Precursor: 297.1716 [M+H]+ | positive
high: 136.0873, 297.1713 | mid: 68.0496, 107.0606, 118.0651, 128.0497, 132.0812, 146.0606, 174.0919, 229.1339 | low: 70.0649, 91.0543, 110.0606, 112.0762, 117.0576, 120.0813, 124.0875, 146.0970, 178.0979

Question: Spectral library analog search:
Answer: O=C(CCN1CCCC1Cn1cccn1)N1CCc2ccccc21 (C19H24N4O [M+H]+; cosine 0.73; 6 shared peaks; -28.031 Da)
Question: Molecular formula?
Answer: C17H20N4O
Question: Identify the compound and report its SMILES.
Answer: n1(C2CN(CCC(=O)N3CCc4ccccc43)C2)cccn1
Question: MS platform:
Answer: Bruker timsTOF Pro 2
Question: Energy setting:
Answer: stepped 20/40/60 eV
Question: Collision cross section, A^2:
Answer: 174.4
